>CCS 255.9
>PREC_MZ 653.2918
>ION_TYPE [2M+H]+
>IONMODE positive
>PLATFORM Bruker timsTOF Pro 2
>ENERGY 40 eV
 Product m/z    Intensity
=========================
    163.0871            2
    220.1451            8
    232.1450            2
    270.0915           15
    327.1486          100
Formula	C14H22N4O3S
Precursor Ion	C28H45N8O6S2+
Fragments	327.1486 C14H23N4O3S+; 220.1451 C12H18N3O+
Smiles	Cn1ccnc1C1C(CNS(C)(=O)=O)CCC(=O)N1C1CC1
